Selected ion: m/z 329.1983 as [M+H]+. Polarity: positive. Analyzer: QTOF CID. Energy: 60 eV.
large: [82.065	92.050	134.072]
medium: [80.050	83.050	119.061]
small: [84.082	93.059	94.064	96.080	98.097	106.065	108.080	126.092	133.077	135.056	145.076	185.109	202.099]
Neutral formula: C18H24N4O2. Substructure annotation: amide; pyridine; piperidine. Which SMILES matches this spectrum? Cc1cccc(-c2noc(CC3CCN(C(=O)C(C)C)CC3)n2)n1. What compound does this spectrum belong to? 2-methyl-1-(4-{[3-(6-methylpyridin-2-yl)-1,2,4-oxadiazol-5-yl]methyl}piperidin-1-yl)propan-1-one.
